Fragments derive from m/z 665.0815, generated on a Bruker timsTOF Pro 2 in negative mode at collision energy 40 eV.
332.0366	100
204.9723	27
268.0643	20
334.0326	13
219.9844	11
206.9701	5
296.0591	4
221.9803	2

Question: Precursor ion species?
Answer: [2M-H]-
Question: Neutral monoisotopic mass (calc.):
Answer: 333.0438
Question: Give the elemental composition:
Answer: C13H16ClNO5S
Question: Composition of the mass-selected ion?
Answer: C26H31Cl2N2O10S2-
Question: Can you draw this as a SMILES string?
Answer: C=C(C)CC(NS(=O)(=O)c1ccc(OC)cc1Cl)C(=O)O
Question: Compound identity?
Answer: 2-(2-chloro-4-methoxybenzenesulfonamido)-4-methylpent-4-enoic acid
